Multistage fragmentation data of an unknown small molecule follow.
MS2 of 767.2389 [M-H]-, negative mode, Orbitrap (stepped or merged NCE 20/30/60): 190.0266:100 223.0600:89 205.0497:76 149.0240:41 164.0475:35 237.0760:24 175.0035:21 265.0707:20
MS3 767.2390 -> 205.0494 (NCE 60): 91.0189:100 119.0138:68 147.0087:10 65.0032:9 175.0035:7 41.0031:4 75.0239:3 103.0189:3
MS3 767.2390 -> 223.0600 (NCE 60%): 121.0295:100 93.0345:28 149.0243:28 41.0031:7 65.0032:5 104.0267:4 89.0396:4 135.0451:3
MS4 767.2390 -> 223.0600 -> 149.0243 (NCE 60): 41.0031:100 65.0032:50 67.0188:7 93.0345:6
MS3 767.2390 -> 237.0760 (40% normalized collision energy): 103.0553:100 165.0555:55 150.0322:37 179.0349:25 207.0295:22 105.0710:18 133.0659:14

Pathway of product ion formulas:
C35H43O19- -(C24H34O15)-> C11H9O4-
C35H43O19- -(C24H32O14)-> C11H11O5- -(C3H6O2)-> C8H5O3-
C35H43O19- -(C23H30O14)-> C12H13O5-
Question: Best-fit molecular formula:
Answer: C35H44O19
Question: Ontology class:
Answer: Phenylpropanoids and polyketides / Cinnamic acids and derivatives
Question: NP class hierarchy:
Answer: Shikimates and Phenylpropanoids > Lignans
Question: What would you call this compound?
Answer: Tenuifoliside C
Question: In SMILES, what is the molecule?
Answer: COc1cc(C=CC(=O)OCC2OC(OC3(CO)OC(CO)C(O)C3OC(=O)C=Cc3cc(OC)c(OC)c(OC)c3)C(O)C(O)C2O)cc(OC)c1O
Question: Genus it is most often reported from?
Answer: Polygala
